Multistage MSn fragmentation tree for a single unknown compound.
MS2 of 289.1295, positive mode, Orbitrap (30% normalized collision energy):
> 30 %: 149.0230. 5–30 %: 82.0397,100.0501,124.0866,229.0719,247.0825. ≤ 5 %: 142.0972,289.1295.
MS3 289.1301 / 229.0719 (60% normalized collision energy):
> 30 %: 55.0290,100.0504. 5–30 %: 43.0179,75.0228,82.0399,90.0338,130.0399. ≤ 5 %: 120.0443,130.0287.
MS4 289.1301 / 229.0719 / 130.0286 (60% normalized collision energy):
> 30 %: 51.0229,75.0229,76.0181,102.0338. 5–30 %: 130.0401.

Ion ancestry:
C14H17N4O3+, minus C3H8O gives C11H9N4O2+, minus C3H5N3O gives C8H4NO+
Adduct: [M+H]+
Formula: C14H16N4O3
Smiles: CC(C)n1ncnc1CNC(=O)c1cccc(C(=O)O)c1
